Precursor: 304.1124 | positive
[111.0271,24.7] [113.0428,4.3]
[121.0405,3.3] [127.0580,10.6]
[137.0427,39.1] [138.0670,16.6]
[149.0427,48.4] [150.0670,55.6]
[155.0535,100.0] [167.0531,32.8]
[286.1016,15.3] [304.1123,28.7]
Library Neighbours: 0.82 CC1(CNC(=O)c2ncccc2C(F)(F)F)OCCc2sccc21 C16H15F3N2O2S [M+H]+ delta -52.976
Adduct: [M+H]+
Neutral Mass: 303.1041
Formula: C15H17N3O2S
Fragments: 155.0535 C8H11OS+; 150.0670 C7H8N3O+; 149.0427 C9H9S+
Groups: amide, thiophene
Smiles: Cc1ccc(C(=O)NCC2(C)OCCc3sccc32)nn1
Instrument: Bruker timsTOF Pro 2
Collision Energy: 20 eV
Ccs: 166.5
